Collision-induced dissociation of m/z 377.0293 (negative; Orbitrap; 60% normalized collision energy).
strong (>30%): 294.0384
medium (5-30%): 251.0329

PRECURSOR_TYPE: [M+Cl]-. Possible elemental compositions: C9H17F3O8S (+0.8 ppm), C18H15ClN2OS (+1.6 ppm), C9H11FN10S2 (+1.6 ppm); 60 CHNOPSFCl formulas within 5 ppm. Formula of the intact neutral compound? C18H15ClN2OS. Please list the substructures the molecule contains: amide; benzene ring; thiazole; aryl chloride. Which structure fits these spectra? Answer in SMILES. Cc1nc(-c2cccc(NC(=O)Cc3ccc(Cl)cc3)c2)cs1. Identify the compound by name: 2-(4-chlorophenyl)-N-[3-(2-methyl-1,3-thiazol-4-yl)phenyl]acetamide.
